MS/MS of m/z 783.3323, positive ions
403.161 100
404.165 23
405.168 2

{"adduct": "[2M+Na]+", "formula": "C20H23F3N2O2", "instrument": "Bruker timsTOF Pro 2", "collision_energy": "20 eV", "ccs": "261.4"}
